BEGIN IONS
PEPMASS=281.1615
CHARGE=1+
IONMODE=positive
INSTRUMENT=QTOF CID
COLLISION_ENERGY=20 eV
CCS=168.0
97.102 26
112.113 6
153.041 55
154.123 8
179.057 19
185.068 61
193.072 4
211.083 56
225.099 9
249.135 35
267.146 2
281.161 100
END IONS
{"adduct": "[M+H]+", "candidate_formulas": "C13H20N4O3 (+2.4 ppm), C11H17FN8 (-6.4 ppm), C13H23ClF2N2 (+8.7 ppm); 12 CHNOPSFCl formulas within 10 ppm", "formula": "C13H20N4O3", "smiles": "COC(=O)c1cn(CC(=O)N2C(C)CCCC2C)nn1"}
